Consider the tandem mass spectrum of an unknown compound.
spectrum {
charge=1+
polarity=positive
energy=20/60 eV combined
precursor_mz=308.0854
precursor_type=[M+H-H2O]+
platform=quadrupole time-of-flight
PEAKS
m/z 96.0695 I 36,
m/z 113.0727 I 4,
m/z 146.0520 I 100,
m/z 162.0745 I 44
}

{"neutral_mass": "325.0896", "precursor_ion": "C14H15FN3O2S+", "fragments": "146.0520 C10H7F+", "formula": "C14H16FN3O3S", "rdbe": "8", "groups": "alcohol, sulfonamide, benzene ring, pyrrolidine, pyrazole, aryl fluoride", "smiles": "Cn1nccc1S(=O)(=O)N1CC(O)CC1c1ccc(F)cc1"}
